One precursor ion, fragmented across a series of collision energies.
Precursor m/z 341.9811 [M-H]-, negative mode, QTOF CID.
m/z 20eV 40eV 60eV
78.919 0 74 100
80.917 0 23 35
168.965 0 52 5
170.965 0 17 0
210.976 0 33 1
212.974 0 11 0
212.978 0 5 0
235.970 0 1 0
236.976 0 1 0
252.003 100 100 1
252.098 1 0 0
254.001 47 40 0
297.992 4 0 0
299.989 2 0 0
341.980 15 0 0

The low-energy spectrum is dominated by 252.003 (C11H11BrNO-), the high-energy spectrum by 78.919 (Br-).
{"fragments": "252.003 C11H11BrNO-, 168.965 C7H6Br-, 78.919 Br-", "formula": "C13H14BrNO3S", "smiles": "Cc1cc(Br)ccc1C(=O)NC1(C(=O)O)CCSC1"}
